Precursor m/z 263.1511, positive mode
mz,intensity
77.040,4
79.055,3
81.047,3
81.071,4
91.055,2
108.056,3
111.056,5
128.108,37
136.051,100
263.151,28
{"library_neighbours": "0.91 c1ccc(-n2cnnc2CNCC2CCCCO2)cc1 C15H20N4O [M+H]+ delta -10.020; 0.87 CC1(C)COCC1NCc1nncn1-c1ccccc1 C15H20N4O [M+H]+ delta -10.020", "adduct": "[M+H]+", "formula": "C13H18N4O2", "rdbe": "7", "smiles": "Cc1nnccc1NC(=O)N1CC2(CCCOC2)C1", "name": "N-(3-methylpyridazin-4-yl)-6-oxa-2-azaspiro[3.5]nonane-2-carboxamide", "instrument": "Bruker timsTOF Pro 2", "collision_energy": "stepped 20/40/60 eV"}
